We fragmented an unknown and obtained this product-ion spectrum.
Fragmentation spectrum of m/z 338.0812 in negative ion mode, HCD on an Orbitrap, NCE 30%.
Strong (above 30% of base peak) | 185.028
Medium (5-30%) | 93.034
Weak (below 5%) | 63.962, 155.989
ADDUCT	[M-H]-
FORMULA	C14H17N3O5S
SMILES	CCOc1ccc(S(=O)(=O)NC(C(=O)O)c2cnn(C)c2)cc1
